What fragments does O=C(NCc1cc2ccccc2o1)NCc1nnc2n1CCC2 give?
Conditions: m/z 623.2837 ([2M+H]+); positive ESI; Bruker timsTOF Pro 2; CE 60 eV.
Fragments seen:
110.0720 (13)
122.0720 (49)
131.0501 (50)
139.0985 (100)
165.0777 (63)
312.1454 (23)
